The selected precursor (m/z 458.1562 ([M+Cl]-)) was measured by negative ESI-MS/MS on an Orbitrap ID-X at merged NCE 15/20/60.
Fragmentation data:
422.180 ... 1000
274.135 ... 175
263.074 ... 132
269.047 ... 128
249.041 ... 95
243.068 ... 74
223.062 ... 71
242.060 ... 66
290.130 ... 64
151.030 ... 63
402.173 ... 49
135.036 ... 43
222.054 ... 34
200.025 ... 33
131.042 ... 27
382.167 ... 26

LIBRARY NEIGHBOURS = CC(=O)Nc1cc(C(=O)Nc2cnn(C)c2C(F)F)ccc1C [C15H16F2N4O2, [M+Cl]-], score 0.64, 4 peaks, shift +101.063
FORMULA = C20H24F3N5O2
PRECURSOR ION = C20H24ClF3N5O2-
SMILES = CC1CCCCN1CC(=O)Nc1ccc(F)c(NC(=O)c2cnn(C)c2C(F)F)c1
